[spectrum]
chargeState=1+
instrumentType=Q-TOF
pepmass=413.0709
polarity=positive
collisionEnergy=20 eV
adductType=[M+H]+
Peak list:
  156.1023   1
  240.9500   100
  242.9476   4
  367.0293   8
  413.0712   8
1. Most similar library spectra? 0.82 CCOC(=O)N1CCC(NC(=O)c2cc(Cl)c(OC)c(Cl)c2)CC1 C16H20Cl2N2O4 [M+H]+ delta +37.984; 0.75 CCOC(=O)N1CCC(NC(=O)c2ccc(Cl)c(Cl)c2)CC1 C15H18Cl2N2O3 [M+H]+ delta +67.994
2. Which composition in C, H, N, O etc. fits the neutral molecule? C17H21BrN2O5
3. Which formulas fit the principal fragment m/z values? 367.0293 C15H16BrN2O4+, 240.9500 C9H6BrO3+
4. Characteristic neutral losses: C2H6O (ethanol) to 367.0293
5. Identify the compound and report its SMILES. CCOC(=O)N1CCC(NC(=O)c2cc(Br)c3c(c2)OCCO3)CC1
